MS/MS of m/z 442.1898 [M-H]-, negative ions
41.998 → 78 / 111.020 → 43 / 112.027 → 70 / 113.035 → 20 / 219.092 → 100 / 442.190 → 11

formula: C25H25N5O3
precursor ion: C25H24N5O3-
diagnostic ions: 41.998 = cyanate
smiles: O=C(c1cc(-c2cccnc2)nc2ccc(C)cc12)N1CCCC1CC1(C)NC(=O)NC1=O
instrument: Orbitrap ID-X
collision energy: 45% (normalized)
